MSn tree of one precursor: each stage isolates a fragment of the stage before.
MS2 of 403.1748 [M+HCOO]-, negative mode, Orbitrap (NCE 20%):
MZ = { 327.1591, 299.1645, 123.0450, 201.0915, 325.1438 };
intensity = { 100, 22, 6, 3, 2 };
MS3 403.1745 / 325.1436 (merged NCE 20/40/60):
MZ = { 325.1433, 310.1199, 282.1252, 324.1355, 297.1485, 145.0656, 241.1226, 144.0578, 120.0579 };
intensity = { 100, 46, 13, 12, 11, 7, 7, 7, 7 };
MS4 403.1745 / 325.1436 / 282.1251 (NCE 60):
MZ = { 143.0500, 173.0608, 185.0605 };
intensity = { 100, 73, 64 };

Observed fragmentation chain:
C22H27O7-, minus C2H6O3 gives C20H21O4-, minus C2H3O gives C18H18O3-
Formula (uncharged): C21H26O5. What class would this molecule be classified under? Steroids and steroid derivatives / Hydroxysteroids. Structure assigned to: prednisone. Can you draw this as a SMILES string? OCC(=O)C1(O)CCC2C3CCC4=CC(=O)C=CC4(C)C3C(=O)CC21C.
